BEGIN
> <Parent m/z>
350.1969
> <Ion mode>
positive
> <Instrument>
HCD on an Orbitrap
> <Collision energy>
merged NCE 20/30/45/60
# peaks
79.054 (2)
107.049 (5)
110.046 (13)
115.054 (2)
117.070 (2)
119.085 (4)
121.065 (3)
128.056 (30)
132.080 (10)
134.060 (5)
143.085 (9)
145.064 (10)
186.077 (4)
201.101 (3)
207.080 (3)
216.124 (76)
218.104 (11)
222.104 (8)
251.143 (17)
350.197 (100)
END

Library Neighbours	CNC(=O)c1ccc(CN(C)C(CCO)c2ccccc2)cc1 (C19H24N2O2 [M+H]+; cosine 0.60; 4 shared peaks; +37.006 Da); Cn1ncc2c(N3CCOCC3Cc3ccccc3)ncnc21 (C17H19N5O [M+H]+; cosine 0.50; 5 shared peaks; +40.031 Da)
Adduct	[M+H]+
Formula	C20H23N5O
Groups	methoxy; benzene ring
Smiles	CCc1ccc(C2CC(c3ccccc3OC)n3nc(N)nc3N2)cc1
